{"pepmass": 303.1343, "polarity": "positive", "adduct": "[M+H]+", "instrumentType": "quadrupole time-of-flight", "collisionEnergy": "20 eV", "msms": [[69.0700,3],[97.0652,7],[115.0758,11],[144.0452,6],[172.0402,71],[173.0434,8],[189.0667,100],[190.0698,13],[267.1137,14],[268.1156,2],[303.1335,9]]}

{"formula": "C16H18N2O4", "groups": "carboxylic acid; amide; benzene ring; pyridine", "smiles": "CC(C)(CCC(=O)O)NC(=O)c1cc2ccccc2c(=O)[nH]1"}
